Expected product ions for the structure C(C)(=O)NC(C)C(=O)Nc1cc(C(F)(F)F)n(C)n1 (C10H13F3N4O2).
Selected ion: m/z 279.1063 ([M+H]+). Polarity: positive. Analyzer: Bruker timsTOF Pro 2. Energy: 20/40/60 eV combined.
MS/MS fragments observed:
- w up to 5%: 97.0624, 151.0363, 190.0597 [C7H7F3N3+], 261.0980 [C10H12F3N4O+]
- m 5 to 30%: 86.0612 [C4H8NO+], 103.0237, 104.0307, 114.0565 [C5H8NO2+], 146.0526 [C5H6F2N3+]
- s over 30%: 166.0598 [C5H7F3N3+]
Ion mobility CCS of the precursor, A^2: 233.8
